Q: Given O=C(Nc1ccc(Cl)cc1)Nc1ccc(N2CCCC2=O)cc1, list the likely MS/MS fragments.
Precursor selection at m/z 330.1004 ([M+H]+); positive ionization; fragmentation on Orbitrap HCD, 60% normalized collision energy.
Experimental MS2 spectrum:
{"ions": [[69.033, 0.34], [92.049, 0.05], [93.057, 0.63], [107.060, 0.07], [121.076, 0.10], [128.026, 0.28], [132.081, 0.05], [147.055, 0.12], [159.092, 0.06], [175.087, 0.20], [177.102, 0.26], [203.081, 1.00]]}
